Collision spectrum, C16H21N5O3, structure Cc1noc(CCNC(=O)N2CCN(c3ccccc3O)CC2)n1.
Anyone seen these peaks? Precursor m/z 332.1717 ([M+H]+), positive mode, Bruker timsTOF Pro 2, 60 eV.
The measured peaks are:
m/z 179.118[81] <C10H15N2O+>, 176.095[118] <C8H10N5+>, 163.087[78] <C9H11N2O+>, 136.076[999] <C8H10NO+>, 134.061[197] <C8H8NO+>, 122.060[113] <C7H8NO+>, 120.045[551] <C7H6NO+>, 118.066[228] <C8H8N+>, 109.053[90] <C4H5N4+>, 108.081[102] <C7H10N+>, 108.045[72] <C6H6NO+>, 106.066[159] <C7H8N+>, 95.050[75] <C6H7O+>, 93.034[128] <C6H5O+>, 92.050[175] <C6H6N+>, 91.055[274], 80.050[119] <C5H6N+>, 77.039[76] <C6H5+>
